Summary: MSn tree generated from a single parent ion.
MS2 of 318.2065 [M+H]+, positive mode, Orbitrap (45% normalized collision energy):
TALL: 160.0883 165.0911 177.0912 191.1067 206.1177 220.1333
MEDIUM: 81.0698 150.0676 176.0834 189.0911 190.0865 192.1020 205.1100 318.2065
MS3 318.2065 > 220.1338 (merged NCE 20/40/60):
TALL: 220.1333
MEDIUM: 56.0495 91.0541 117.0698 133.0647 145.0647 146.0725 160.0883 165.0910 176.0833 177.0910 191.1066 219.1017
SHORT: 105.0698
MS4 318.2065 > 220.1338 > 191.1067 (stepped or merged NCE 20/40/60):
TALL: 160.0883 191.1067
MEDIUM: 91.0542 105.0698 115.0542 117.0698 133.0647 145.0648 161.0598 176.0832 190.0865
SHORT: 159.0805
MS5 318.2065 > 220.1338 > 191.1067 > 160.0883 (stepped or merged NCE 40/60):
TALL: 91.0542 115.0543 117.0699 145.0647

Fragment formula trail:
C19H28NO3+ -(C6H10O)-> C13H18NO2+ -(CH3N)-> C12H15O2+ -(CH3O)-> C11H12O+
formula	C19H27NO3
class	Tetrahydroisoquinolines
smiles	COc1cc2c(cc1OC)C1CC(=O)C(CC(C)C)CN1CC2
name	Tetrabenazine
